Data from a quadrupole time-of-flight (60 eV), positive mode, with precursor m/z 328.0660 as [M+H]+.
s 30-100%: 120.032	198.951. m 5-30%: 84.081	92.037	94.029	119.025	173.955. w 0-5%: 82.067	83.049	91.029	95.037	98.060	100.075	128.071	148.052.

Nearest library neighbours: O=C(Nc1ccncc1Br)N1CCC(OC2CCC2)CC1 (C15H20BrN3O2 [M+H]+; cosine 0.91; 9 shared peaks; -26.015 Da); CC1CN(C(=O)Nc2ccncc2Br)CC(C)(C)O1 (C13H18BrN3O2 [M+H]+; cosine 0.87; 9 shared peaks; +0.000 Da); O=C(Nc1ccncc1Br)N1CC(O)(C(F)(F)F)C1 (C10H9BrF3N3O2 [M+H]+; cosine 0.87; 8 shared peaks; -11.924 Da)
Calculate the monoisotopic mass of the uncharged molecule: 327.0582
Formula: C13H18BrN3O2
Structural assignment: CCOCC1CCN(C(=O)Nc2ccncc2Br)C1
